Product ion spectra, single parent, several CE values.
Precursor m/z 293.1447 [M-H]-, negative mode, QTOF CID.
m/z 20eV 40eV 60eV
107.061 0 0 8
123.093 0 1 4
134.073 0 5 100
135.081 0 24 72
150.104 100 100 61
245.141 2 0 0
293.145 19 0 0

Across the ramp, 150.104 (C8H12N3-) is the base peak at the low end and 134.073 (C7H8N3-) at the high end.
FRAGMENTS: 150.104 C8H12N3-; 134.073 C7H8N3-
FORMULA: C14H22N4OS
SMILES: CSC1(CNC(=O)Nc2cnc(C(C)(C)C)nc2)CC1
NAME: 1-(2-tert-butylpyrimidin-5-yl)-3-{[1-(methylsulfanyl)cyclopropyl]methyl}urea
